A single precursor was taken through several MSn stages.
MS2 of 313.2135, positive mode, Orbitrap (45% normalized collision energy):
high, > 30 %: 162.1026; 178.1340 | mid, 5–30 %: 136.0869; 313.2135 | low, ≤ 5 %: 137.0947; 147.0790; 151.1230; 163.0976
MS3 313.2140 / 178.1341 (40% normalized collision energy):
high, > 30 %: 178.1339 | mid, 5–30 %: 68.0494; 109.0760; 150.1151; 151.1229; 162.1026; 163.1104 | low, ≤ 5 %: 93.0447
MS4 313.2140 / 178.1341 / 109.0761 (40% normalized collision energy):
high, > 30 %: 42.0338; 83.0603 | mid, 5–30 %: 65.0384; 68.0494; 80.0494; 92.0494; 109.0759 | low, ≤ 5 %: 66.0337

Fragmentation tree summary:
C17H25N6+, minus C7H9N3 gives C10H16N3+
Q: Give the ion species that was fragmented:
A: [M+H]+
Q: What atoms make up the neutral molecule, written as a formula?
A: C17H24N6
Q: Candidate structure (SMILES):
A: Cc1cnc(N2CCN(c3cc(C)nc(C(C)C)n3)CC2)nc1
